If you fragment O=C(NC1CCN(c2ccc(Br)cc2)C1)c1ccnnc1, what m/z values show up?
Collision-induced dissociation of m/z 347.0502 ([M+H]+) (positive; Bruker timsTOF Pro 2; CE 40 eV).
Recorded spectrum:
82.030 (3, C4H4NO+), 104.050 (14, C7H6N+), 107.023 (5, C5H3N2O+), 109.040 (41, C5H5N2O+), 117.057 (10, C8H7N+), 124.051 (4, C5H6N3O+), 130.066 (21, C9H8N+), 137.072 (6), 143.074 (25, C10H9N+), 144.081 (38, C10H10N+), 145.089 (78, C10H11N+), 154.950 (12, C6H4Br+), 176.082 (3, C9H10N3O+), 181.960 (53, C7H5BrN+), 183.976 (27, C7H7BrN+), 221.991 (69, C10H9BrN+), 224.006 (100, C10H11BrN+), 239.018 (5, C10H12BrN2+)
CCS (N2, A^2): 178.7
